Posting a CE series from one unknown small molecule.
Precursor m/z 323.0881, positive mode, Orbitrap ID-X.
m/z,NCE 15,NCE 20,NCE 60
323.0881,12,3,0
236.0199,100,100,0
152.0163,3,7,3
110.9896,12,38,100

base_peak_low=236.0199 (C11H10NOS2+); base_peak_high=110.9896 (C5H3OS+)
{"adduct": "[M+H]+", "fragments": "236.0199 C11H10NOS2+, 110.9896 C5H3OS+", "formula": "C15H18N2O2S2", "smiles": "C(=O)(NCC(c1cccs1)N1CCOCC1)c1cccs1"}
